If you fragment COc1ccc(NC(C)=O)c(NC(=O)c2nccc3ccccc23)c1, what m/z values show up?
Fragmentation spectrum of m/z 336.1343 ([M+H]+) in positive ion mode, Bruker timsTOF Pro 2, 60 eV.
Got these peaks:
mz <- c(77.0391, 79.0420, 95.0498, 101.0389, 128.0500, 142.0653, 148.0637, 154.0526, 155.0606, 206.0843, 207.0862, 232.0871, 233.0948, 260.0822, 261.0897, 276.1132)
I <- c(4, 7, 3, 12, 100, 10, 4, 5, 16, 8, 6, 14, 40, 5, 30, 6)
annotation <- c("C6H5+", NA, NA, NA, "C9H6N+", NA, "C8H8N2O+", "C10H6N2+", "C10H7N2+", NA, NA, "C15H10N3+", NA, "C16H10N3O+", NA, "C17H14N3O+")
CCS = 171.5
